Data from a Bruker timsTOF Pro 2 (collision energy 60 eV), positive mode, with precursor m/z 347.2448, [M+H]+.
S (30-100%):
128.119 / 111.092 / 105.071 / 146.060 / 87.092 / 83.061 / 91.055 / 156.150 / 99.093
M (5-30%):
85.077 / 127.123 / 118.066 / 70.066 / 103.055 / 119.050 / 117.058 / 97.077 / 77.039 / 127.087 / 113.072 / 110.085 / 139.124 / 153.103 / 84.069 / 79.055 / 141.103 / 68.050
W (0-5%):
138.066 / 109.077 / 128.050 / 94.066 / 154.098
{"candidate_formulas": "C19H30N4O2 (+1.9 ppm), C18H34O6 (+5.7 ppm), C12H27FN10O (+6.3 ppm); 18 CHNOPSFCl formulas within 10 ppm", "formula": "C19H30N4O2", "fragments": "146.060 C9H8NO+; 128.119 C6H14N3+; 111.092 C6H11N2+; 105.071 C8H9+; 87.092 C4H11N2+", "smiles": "O(CC)Cc1ccccc1CNC(=O)N1CCN(C2CCNC2)CC1", "name": "N-{[2-(ethoxymethyl)phenyl]methyl}-4-(pyrrolidin-3-yl)piperazine-1-carboxamide"}
